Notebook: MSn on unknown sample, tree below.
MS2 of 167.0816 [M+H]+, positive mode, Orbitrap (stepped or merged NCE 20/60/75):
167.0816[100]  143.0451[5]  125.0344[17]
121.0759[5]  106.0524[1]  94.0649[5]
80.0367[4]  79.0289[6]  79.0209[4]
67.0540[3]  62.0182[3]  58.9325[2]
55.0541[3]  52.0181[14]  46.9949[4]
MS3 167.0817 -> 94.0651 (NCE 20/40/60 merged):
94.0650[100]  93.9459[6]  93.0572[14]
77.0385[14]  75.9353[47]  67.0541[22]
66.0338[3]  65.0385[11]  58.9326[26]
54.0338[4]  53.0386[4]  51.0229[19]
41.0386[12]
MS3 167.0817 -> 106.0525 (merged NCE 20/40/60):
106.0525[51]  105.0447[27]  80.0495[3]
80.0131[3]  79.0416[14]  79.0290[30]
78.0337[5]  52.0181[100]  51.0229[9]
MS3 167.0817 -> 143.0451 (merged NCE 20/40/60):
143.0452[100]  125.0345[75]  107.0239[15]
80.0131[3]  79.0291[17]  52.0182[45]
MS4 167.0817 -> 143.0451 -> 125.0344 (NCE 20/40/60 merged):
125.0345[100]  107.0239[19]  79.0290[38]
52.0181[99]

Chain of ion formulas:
C8H11N2O2+ -(C2H5O2)-> C6H6N2+
- From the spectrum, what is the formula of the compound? C8H10N2O2
- Structure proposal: O=C(O)c1cn2c(n1)CCCC2
